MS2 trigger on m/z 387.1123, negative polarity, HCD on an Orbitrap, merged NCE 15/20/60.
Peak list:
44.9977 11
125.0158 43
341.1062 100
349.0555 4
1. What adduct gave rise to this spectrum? [M+HCOO]-
2. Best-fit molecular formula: C19H19ClN2O2
3. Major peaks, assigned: 341.1062 C19H18ClN2O2-, 125.0158 C7H6Cl-
4. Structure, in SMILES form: CCN1C(=O)CCc2cc(NC(=O)Cc3ccccc3Cl)ccc21
